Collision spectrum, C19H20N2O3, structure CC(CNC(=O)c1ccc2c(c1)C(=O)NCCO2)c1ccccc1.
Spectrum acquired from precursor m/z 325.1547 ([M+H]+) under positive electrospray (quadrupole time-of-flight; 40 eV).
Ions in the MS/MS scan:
strong (>30%): 91.0542 147.0082 190.0504
medium (5-30%): 162.0549 164.0709 207.0783
weak (<5%): 119.0491 119.0860 121.0288 134.0600 164.0340
